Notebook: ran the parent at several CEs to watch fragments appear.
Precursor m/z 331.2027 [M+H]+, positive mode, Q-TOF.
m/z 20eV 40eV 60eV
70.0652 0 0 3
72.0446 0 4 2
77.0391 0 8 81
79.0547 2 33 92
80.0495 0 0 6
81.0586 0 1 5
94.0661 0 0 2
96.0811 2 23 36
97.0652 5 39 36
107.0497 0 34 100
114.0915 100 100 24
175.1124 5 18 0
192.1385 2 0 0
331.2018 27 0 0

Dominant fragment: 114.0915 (C6H12NO+) at low energy, 107.0497 (C7H7O+) at high energy.
Q: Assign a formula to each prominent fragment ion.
175.1124 C12H15O+, 114.0915 C6H12NO+, 107.0497 C7H7O+, 97.0652 C6H9O+, 96.0811 C6H10N+, 79.0547 C6H7+, 77.0391 C6H5+
State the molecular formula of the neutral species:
C19H26N2O3
What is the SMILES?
O=C(NCc1cccc(OC2CCCC2)c1)NC1CC2CCC1O2
